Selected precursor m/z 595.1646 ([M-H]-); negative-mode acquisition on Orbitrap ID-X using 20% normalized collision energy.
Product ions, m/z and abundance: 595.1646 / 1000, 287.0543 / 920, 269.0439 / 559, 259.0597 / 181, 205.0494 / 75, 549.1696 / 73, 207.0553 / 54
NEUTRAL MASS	596.1741
PRECURSOR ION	C27H31O15-
FRAGMENTS	287.0543 C15H11O6-; 269.0439 C15H9O5-; 259.0597 C14H11O5-; 205.0494 C11H9O4-
FORMULA	C27H32O15
RDBE	12
CLASS	Phenylpropanoids and polyketides > Flavonoids > Flavonoid glycosides
GROUPS	ketone; phenol; alcohol; glycoside; benzene ring
SMILES	CC1OC(OCC2OC(Oc3cc(O)cc4c3C(=O)C(O)(Cc3ccc(O)cc3)O4)C(O)C(O)C2O)C(O)C(O)C1O
